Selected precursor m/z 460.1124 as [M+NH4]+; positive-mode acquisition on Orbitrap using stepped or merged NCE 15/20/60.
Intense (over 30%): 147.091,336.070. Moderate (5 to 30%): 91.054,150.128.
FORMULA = C19H23ClN2O4S2
GROUPS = aniline nitrogen; sulfonamide; benzene ring; aryl chloride
SMILES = C(C)CS(=O)(=O)N1CCCc2cc(NS(=O)(=O)Cc3ccccc3Cl)ccc21
